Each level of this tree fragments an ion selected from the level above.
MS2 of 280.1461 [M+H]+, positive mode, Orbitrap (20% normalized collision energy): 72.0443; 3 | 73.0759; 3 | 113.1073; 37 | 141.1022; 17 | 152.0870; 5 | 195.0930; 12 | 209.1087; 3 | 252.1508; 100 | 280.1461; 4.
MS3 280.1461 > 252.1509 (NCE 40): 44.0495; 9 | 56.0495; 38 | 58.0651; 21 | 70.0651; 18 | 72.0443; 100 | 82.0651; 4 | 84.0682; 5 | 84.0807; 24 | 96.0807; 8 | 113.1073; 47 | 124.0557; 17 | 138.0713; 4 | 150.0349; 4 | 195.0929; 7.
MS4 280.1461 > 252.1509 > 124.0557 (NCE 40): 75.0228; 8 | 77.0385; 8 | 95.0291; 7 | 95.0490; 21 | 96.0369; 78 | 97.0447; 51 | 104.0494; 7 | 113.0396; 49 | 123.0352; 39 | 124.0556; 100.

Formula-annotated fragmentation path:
C14H19FN3O2+ -(CO)-> C13H19FN3O+ -(C6H12N2O)-> C7H7FN+
{"formula": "C14H18FN3O2", "smiles": "CCC1C(=O)NCCN1CC(=O)Nc1cccc(F)c1"}
